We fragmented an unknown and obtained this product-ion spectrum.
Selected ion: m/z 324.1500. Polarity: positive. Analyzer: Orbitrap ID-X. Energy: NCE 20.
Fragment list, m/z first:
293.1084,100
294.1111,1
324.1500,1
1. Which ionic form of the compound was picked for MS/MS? [M+H]+
2. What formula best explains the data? C19H18FN3O
3. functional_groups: lactam; secondary amine; benzene ring; indole; aryl fluoride
4. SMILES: CNCc1ccc(-c2[nH]c3cc(F)cc4c3c2CCNC4=O)cc1
5. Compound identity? Rucaparib
